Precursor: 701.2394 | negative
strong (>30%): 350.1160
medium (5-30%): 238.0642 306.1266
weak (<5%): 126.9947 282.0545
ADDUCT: [2M-H]-
FORMULA: C18H22ClNO4
FRAGMENTS: 350.1160 C18H21ClNO4-, 306.1266 C17H21ClNO2-, 238.0642 C12H13ClNO2-
SMILES: C1(Oc2ccc(Cl)cc2C(=O)N2CCCC(C(=O)O)C2)CCCC1
INSTRUMENT: Bruker timsTOF Pro 2
COLLISION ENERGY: 40 eV
CCS: 253.4
